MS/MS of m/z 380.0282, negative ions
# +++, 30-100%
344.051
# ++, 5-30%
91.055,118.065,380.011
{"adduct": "[M+Cl]-", "formula": "C18H16ClNO2S", "fragments": "344.051 C18H15ClNO2S-; 91.055 C7H7-", "smiles": "c1ccc(CCNS(=O)(=O)c2ccc(Cl)c3ccccc23)cc1", "instrument": "Orbitrap ID-X", "collision_energy": "30% (normalized)"}
